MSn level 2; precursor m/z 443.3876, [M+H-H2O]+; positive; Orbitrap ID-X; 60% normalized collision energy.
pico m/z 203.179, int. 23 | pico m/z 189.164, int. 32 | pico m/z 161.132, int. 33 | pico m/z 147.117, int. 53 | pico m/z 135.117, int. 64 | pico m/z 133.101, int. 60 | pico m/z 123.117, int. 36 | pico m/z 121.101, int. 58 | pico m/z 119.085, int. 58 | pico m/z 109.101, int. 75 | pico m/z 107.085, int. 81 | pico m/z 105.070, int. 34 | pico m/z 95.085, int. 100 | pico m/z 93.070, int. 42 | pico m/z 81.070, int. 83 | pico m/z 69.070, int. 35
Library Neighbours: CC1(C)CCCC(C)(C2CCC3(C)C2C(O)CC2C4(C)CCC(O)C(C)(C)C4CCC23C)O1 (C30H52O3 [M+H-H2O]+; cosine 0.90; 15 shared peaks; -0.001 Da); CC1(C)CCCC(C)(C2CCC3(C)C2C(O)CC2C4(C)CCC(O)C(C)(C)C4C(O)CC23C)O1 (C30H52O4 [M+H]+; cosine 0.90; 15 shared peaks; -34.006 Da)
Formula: C30H52O3
Fragments: 135.117 C10H15+, 109.101 C8H13+, 107.085 C8H11+, 95.085 C7H11+, 81.070 C6H9+
Np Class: Terpenoids; Triterpenoids; Dammarane and Protostane triterpenoids
Groups: alcohol, steroid-type tetracycle, prenyl
Smiles: CC(C)=CCCC(C)(O)C1CCC2(C)C1C(O)CC1C3(C)CCC(O)C(C)(C)C3CCC12C
Name: Protopanaxadiol
Main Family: Betulaceae
